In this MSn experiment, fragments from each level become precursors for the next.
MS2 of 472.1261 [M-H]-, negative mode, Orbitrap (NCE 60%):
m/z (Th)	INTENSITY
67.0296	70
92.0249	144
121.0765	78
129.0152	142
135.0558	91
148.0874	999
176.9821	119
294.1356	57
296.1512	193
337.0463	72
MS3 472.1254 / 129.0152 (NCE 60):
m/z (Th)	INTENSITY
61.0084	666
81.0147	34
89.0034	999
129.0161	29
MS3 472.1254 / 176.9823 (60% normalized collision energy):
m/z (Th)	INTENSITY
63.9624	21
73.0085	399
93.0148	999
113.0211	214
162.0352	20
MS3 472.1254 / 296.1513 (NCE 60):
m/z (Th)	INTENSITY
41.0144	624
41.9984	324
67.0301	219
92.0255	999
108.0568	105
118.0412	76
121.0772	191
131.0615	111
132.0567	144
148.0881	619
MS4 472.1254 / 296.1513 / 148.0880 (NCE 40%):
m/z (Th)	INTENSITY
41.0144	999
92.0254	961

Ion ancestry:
C22H20F2N5O3S-, minus C16H17N5O gives C6H3F2O2S-
C22H20F2N5O3S-, minus C6H2F2O2S gives C16H18N5O-, minus C8H8N2O gives C8H10N3-
Q: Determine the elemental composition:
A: C22H21F2N5O3S
Q: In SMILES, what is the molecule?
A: Nc1nccc(C2CCCN(C(=O)c3cccc(NS(=O)(=O)c4ccc(F)c(F)c4)c3)C2)n1
